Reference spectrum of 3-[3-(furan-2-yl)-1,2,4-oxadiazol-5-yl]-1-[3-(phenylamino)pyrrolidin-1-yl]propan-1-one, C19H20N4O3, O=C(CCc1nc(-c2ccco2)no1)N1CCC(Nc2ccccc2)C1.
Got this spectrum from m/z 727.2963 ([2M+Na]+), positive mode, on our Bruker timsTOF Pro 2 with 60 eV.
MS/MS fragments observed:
'118.065' '2'
'124.076' '9'
'131.022' '5'
'146.096' '4'
'152.071' '3'
'217.097' '27'
'239.115' '5'
'245.129' '100'
'267.111' '30'
'375.142' '71'
